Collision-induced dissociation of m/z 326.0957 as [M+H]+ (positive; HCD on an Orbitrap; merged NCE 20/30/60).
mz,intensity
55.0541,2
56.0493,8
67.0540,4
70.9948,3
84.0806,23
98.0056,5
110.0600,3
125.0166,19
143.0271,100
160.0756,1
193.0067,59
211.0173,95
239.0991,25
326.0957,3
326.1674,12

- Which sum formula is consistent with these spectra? C17H15N3O2S
- Elucidated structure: Cc1csc2ncc(C(=O)N3CCCc4ccccc43)c(=O)n12
